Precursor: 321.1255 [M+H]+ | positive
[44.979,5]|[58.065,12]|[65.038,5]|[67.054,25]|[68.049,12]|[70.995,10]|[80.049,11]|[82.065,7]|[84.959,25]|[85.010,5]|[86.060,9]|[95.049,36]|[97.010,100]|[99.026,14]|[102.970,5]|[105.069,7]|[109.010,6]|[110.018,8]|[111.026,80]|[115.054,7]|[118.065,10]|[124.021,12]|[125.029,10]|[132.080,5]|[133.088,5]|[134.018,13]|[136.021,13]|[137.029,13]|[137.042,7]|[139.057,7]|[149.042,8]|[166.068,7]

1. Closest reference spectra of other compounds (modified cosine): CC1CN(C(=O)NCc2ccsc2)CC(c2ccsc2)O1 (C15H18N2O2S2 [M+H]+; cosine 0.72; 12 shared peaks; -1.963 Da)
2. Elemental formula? C16H20N2O3S
3. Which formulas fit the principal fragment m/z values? 137.029 C7H7NS+; 136.021 C7H6NS+; 134.018 C8H6S+; 111.026 C6H7S+; 99.026 C5H7S+; 97.010 C5H5S+; 95.049 C6H7O+; 67.054 C5H7+
4. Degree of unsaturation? 8
5. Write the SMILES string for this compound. CC1CN(C(=O)NCCc2ccco2)CC(c2ccsc2)O1
6. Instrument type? Orbitrap ID-X
7. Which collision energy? 60% (normalized)
